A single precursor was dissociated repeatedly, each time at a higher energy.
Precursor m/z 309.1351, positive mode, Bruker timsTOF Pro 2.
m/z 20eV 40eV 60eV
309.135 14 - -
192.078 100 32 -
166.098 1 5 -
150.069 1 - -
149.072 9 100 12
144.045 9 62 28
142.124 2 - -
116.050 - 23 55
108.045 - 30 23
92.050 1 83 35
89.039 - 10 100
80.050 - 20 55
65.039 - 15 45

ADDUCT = [M+H]+
FORMULA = C17H16N4O2
SMILES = Cn1cnc2c(c1=O)CCN(C(=O)c1cc3ccccc3[nH]1)C2
NAME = 7-(1H-indole-2-carbonyl)-3-methyl-3H,4H,5H,6H,7H,8H-pyrido[3,4-d]pyrimidin-4-one
